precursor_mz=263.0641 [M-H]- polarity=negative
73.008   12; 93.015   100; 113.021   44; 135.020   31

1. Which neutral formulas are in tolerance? C5H12ClF3N6O (+0.2 ppm), C13H10F2N2O2 (+1.3 ppm), C8H8N8O3 (-2.1 ppm), C10H11F3N2O3 (-3.0 ppm); 31 CHNOPSFCl formulas within 10 ppm
2. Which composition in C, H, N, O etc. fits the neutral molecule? C13H10F2N2O2
3. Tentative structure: COc1ccc(NC(=O)c2ccc(F)cc2F)cn1
4. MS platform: Bruker timsTOF Pro 2
5. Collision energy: 40 eV
6. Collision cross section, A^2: 156.7
